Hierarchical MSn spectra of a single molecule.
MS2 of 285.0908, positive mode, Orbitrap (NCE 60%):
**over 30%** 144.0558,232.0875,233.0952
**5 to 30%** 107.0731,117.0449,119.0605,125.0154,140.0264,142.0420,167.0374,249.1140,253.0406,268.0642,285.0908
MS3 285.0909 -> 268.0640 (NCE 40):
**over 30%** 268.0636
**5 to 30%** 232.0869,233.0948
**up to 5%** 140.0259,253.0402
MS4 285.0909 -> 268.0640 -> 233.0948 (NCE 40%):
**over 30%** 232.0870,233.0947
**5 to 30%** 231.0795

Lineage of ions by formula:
C15H14ClN4+ -(H3N)-> C15H11ClN3+ -(Cl)-> C15H11N3+
Which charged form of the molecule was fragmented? [M+H]+
State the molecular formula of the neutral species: C15H13ClN4
What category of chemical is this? Diazanaphthalenes / Benzodiazines
Proposed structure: Cc1ccc(Nc2nc(N)c3ccccc3n2)cc1Cl
What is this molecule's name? RPW-24
